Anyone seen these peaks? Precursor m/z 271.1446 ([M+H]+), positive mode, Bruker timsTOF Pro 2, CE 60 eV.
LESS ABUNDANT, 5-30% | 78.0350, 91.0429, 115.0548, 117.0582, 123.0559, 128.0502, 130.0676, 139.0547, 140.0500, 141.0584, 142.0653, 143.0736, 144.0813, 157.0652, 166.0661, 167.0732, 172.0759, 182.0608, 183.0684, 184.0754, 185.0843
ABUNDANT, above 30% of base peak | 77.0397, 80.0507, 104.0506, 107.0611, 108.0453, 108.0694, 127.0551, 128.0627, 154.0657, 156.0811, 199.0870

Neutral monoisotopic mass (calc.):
270.1368
Which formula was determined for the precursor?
C16H19N2O2+
Give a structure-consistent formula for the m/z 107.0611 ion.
C6H7N2+
Name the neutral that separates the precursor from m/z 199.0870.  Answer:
C4H8O
List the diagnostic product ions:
77.0397 = phenyl
Elemental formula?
C16H18N2O2
Functional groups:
amide, benzene ring, pyridine
Which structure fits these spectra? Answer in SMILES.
CCCC(=O)NCc1ccc(Oc2ccccc2)nc1
